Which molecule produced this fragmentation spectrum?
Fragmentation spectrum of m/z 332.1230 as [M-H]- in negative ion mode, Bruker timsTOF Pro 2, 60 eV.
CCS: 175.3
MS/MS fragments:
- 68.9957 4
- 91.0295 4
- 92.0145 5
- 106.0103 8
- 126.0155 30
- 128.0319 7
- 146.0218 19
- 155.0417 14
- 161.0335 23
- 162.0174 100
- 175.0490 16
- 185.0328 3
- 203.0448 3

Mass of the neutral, [M-H]- basis: 332.1230 + 1.0073 = 333.1303 Da
A 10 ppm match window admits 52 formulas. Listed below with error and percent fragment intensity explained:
C14H18F3N3O3 +0.8 ppm, 100%
C10H17F2N9S +2.1 ppm, 97%
C12H23N5O2S2 +2.9 ppm, 97%
C12H15F4N7 -6.7 ppm, 99%
C15H25FNO2PS -7.5 ppm, 96%
The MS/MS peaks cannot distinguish C14H18F3N3O3 from C12H15F4N7. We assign C14H18F3N3O3 (+0.8 ppm error, RDBE 6).
Fragment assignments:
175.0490 C7H6F3N2-, loss of C7H11NO3
161.0335 C6H4F3N2-, loss of C8H13NO3
155.0417 C7H5F2N2-, loss of C7H12FNO3
146.0218 C6H3F3N-, loss of C8H14N2O3
126.0155 C6H2F2N-, loss of C8H15FN2O3
The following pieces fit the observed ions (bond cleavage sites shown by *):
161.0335 *N(*)c1cccc(C(F)(F)F)n1
146.0218 *c1cccc(C(F)(F)F)n1
Identified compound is 2-[methyl({4-[6-(trifluoromethyl)pyridin-2-yl]morpholin-2-yl}methyl)amino]acetic acid; C14H18F3N3O3; CN(CC(=O)O)CC1CN(c2cccc(C(F)(F)F)n2)CCO1
Stereoisomers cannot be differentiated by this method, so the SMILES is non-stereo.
